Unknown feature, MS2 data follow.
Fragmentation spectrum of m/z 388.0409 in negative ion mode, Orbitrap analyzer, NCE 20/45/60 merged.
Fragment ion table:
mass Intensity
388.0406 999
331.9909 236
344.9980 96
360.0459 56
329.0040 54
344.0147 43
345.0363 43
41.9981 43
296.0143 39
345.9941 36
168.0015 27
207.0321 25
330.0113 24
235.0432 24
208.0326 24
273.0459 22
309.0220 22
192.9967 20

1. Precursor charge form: [M-H]-
2. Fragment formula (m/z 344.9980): C17H8Cl2FN2O-
3. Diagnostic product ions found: 41.9981 = cyanate
4. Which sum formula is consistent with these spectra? C19H14Cl2FN3O
5. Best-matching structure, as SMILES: CC1Cc2c([nH]c3cc(Cl)c(F)cc23)C2(N1)C(=O)Nc1ccc(Cl)cc12
6. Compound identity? Cipargamin
